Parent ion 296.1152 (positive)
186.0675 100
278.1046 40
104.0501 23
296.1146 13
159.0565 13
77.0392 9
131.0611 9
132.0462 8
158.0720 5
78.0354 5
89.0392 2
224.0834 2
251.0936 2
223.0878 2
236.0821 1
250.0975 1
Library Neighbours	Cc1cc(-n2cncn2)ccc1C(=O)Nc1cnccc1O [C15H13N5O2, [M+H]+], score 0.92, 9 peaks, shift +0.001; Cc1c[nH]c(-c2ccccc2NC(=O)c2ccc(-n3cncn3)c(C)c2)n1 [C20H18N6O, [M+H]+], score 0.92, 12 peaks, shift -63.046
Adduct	[M+H]+
Candidate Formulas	C15H13N5O2 (+3.4 ppm), C11H21NO6S (-3.5 ppm), C14H17NO6 (+7.9 ppm); 29 CHNOPSFCl formulas within 10 ppm
Formula	C15H13N5O2
Neutral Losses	H2O (water) to 278.1046
Diagnostic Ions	77.0392 = phenyl
Groups	amide; benzene ring; pyridine
Smiles	Cc1cc(C(=O)Nc2cnccc2O)ccc1-n1cncn1
Instrument	Bruker timsTOF Pro 2
Collision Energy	stepped 20/40/60 eV
Ccs	176.5
